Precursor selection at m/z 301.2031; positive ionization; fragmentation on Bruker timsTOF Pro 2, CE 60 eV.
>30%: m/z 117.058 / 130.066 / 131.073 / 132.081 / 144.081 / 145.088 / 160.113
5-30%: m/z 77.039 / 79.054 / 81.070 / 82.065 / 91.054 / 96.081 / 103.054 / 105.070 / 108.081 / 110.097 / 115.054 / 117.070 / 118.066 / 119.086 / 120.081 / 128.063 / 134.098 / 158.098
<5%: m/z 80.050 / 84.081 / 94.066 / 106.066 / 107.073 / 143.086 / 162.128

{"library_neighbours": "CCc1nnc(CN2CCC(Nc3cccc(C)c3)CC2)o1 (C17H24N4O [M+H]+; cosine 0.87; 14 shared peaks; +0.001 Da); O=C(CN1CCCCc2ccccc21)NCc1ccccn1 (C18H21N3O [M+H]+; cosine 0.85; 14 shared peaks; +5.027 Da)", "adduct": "[M+H]+", "formula": "C17H24N4O", "fragments": "145.088 C10H11N+; 144.081 C10H10N+; 130.066 C9H8N+", "smiles": "Cc1nnc(C(C)N2CCC(Nc3ccccc3C)CC2)o1"}
